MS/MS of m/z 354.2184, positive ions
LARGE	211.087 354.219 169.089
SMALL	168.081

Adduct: [M+H]+
Formula: C21H27N3O2
Groups: methoxy; urea; benzene ring; pyridine; piperidine
Smiles: COC1CCN(C(=O)NCc2ccc(-c3ccncc3)cc2)CC1(C)C
Instrument: Bruker timsTOF Pro 2
Collision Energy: 20/40/60 eV combined
Ccs: 203.4
